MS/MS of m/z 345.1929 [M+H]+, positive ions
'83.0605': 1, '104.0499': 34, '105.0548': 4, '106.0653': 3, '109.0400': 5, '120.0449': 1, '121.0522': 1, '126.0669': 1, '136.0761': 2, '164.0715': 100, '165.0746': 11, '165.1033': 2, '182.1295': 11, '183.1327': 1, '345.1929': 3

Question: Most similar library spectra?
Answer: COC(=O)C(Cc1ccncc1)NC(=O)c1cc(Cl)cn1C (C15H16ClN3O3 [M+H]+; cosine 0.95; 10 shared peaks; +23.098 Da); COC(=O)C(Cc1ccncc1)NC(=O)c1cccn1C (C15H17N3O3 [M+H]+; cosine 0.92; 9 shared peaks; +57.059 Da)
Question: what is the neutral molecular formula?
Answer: C18H24N4O3
Question: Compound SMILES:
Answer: COC(=O)C(Cc1ccncc1)NC(=O)c1cnn(CC(C)C)c1C
Question: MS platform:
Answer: Bruker timsTOF Pro 2
Question: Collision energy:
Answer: stepped 20/40/60 eV
Question: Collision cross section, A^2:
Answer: 191.8
